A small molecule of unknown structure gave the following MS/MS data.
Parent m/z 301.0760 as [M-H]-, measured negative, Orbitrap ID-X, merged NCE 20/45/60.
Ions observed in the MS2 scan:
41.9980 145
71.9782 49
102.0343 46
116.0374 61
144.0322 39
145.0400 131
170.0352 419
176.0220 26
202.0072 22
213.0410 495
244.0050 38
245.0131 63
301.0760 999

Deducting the [M-H]- adduct from the precursor gives 301.0760 + 1.0073 = 302.0833 Da.
Candidate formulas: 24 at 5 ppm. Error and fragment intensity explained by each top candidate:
C13H16ClFN2O3 -0.2 ppm, 33%
C10H19FO7S -0.9 ppm, 39%
C14H14N4O2S -1.6 ppm, 98%
C11H20F2O3S2 +3.6 ppm, 32%
Under C14H14N4O2S, m/z 41.9980 reads as CNO-; under C10H19FO7S it has no valid formula.
Top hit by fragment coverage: C14H14N4O2S [-1.6 ppm, RDBE 10]
Annotated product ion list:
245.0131 C10H5N4O2S-, loss of butene (C4H8)
244.0050 C10H4N4O2S-, loss of C4H9
213.0410 C10H5N4O2-, loss of C4H8S
41.9980 CNO-, loss of C13H13N3OS; cyanate
Compound: CCCCSc1nc(=O)c2nc3ccccc3c(=O)n2[nH]1; Formula: C14H14N4O2S
Caveat: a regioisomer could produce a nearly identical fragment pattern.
